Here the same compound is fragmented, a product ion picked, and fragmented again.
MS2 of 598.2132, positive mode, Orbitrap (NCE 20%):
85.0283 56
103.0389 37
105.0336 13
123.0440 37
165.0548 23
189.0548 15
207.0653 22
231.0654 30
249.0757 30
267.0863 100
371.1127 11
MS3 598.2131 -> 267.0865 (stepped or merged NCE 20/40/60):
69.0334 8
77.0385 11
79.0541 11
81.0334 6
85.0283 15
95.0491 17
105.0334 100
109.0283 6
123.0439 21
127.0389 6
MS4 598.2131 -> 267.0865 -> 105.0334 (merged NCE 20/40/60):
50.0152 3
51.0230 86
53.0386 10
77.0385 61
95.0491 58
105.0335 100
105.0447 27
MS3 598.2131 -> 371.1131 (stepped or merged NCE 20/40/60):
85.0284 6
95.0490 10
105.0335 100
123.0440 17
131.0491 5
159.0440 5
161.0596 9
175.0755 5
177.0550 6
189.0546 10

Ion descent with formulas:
C27H36NO14+ -(C14H21NO8)-> C13H15O6+ -(C6H10O5)-> C7H5O+
C27H36NO14+ -(C7H17NO7)-> C20H19O7+
{"adduct": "[M+NH4]+", "formula": "C27H32O14", "class": "Carbohydrates and carbohydrate conjugates", "smiles": "O=C(OCC1OC(Oc2ccc(O)cc2COC(=O)C2(O)C(O)CCC(O)C2O)C(O)C(O)C1O)c1ccccc1"}
